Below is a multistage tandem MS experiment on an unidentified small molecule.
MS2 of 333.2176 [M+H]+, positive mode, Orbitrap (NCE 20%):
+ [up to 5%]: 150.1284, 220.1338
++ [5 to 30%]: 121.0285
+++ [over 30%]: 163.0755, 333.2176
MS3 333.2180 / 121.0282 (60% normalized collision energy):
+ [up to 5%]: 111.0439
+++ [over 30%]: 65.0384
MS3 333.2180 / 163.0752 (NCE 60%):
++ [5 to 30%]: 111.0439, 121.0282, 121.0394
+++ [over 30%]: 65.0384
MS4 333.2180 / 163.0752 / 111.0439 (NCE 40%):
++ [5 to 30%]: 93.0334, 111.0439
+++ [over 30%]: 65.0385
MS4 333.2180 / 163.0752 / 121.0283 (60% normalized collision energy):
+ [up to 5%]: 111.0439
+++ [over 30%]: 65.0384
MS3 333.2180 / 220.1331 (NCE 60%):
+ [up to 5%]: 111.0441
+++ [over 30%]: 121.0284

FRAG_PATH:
C19H29N2O3+, minus C12H24N2O gives C7H5O2+
C19H29N2O3+, minus C9H18N2O gives C10H11O2+, minus C4H4 gives C6H7O2+
C19H29N2O3+, minus C9H18N2O gives C10H11O2+, minus C3H6 gives C7H5O2+
C19H29N2O3+, minus C6H11NO gives C13H18NO2+
Which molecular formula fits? C19H28N2O3. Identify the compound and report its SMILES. CC(C)Oc1ccc(C(=O)N2CCCN(C3CCOC3)CC2)cc1.
